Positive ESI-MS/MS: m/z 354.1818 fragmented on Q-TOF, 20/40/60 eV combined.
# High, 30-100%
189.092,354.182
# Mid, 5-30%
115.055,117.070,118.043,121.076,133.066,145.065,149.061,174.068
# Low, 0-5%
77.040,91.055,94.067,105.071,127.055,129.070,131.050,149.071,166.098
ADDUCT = [M+H]+
NEUTRAL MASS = 353.1739
CANDIDATE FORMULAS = C20H23N3O3 (+1.6 ppm), C19H28ClNO3 (-3.5 ppm), C15H23F4N3O2 (+5.3 ppm), C15H29F2N3S2 (-7.3 ppm), C12H24FN5O6 (+9.8 ppm); 48 CHNOPSFCl formulas within 10 ppm
FORMULA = C20H23N3O3
SMILES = c1cc(C(NC(=O)C2CC2c2cnn(C)c2)C2CC2)cc2c1OCCO2
